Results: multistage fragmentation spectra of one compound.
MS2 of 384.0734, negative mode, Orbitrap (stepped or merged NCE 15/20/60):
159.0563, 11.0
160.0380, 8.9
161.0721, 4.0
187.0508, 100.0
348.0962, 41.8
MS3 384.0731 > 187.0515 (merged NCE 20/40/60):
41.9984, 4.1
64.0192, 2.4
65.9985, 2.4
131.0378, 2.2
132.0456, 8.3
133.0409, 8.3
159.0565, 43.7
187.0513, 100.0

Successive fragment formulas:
C17H14ClF3N3O2- -(C7H7ClF3N)-> C10H7N2O2-
1. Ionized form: [M+Cl]-
2. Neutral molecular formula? C17H14F3N3O2
3. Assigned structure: Cc1cc(C)n(CC(=O)Nc2ccccc2C(F)(F)F)c(=O)c1C#N
